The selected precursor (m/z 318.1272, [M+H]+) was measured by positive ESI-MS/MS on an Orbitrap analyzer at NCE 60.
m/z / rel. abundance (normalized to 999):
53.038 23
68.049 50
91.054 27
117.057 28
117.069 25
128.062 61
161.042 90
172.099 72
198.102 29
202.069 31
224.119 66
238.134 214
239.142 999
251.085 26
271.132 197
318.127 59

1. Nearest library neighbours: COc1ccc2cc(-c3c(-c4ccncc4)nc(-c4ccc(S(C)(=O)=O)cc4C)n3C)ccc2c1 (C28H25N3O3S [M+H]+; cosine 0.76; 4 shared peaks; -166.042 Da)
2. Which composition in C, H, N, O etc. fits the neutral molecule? C16H19N3O2S
3. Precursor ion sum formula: C16H20N3O2S+
4. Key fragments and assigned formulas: 239.142 C15H17N3+, 238.134 C15H16N3+, 224.119 C14H14N3+
5. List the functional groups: sulfone, aniline nitrogen, benzene ring, pyrimidine
6. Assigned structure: CCc1cc(Nc2ccc(S(C)(=O)=O)cc2)nc(C2CC2)n1
